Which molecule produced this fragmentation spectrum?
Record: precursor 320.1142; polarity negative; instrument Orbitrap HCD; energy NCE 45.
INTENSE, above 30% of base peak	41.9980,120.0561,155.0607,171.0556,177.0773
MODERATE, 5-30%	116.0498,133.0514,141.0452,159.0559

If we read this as [M-H]-, the neutral should be 320.1142 + 1.0073 = 321.1215 Da.
At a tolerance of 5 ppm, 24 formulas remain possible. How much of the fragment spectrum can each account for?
C12H15F4N5O +0.6 ppm, 50%
C12H16ClN9 -0.8 ppm, 92%
C17H15N5O2 -3.4 ppm, 100%
C9H17ClFN9O -4.3 ppm, 94%
C17H15N5O2 (-3.4 ppm, RDBE 13) gives the best fit to the product ions.
Taking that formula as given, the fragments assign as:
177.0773 C8H9N4O-, loss of C9H5NO
171.0556 C10H7N2O-, loss of C7H7N3O
159.0559 C9H7N2O-, loss of C8H7N3O
155.0607 C10H7N2-, loss of C7H7N3O2
141.0452 C9H5N2-, loss of C8H9N3O2
133.0514 C6H5N4-, loss of C11H9NO2
120.0561 C6H6N3-, loss of C11H8N2O2
116.0498 C8H6N-, loss of C9H8N4O2
41.9980 CNO-, loss of C16H14N4O; cyanate
Fragments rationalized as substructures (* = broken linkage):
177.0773 *NCc1nc(-c2cccn2C)no1
171.0556 *CNC(=O)c1ccc2[nH]ccc2c1
159.0559 *NC(=O)c1ccc2[nH]ccc2c1
116.0498 *c1ccc2[nH]ccc2c1
The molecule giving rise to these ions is Cn1cccc1-c1noc(CNC(=O)c2ccc3[nH]ccc3c2)n1 (C17H15N5O2).
